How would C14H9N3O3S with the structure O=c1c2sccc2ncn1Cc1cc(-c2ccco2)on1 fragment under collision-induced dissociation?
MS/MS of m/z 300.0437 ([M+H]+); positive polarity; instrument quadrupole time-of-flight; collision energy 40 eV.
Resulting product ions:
m/z	norm. int. (%)
92.0500	15
93.0342	31
95.0133	100
120.0448	17
126.0015	9
135.0018	45
135.9856	19
137.0174	6
138.0013	8
139.0089	6
148.0398	8
150.9971	6
153.0122	19
165.0124	19
166.0200	16
204.0238	9
